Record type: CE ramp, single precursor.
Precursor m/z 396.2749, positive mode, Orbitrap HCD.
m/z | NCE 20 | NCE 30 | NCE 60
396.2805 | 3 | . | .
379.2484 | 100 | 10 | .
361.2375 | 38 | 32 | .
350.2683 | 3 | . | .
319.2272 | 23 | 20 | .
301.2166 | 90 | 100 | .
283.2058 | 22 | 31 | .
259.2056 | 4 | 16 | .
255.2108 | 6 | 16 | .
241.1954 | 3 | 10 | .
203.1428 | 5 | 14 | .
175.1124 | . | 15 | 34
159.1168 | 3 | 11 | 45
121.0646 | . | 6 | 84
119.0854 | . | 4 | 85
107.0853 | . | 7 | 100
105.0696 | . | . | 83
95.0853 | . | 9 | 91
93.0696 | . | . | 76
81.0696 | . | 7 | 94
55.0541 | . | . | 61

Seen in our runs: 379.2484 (C22H35O5+) tops the low-energy scan, 107.0853 (C8H11+) tops the high-energy scan.
Precursor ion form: [M+NH4]+. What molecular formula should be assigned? C22H34O5. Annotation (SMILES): CC(=O)OCC1=CC(=O)CC2C1(C)CCC(C)C2(C)CCC(C)CC(=O)O. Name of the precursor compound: 5-[5-(acetyloxymethyl)-1,2,4a-trimethyl-7-oxo-3,4,8,8a-tetrahydro-2H-naphthalen-1-yl]-3-methylpentanoic acid.
